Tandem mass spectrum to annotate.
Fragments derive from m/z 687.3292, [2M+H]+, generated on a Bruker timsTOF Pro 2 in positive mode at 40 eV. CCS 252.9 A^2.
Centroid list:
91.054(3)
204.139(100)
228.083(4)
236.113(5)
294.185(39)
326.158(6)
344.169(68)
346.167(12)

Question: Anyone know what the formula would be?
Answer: C20H25NO2S
Question: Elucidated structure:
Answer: CCC(C)(C)C(=O)Nc1cccc(CS(=O)Cc2ccccc2)c1
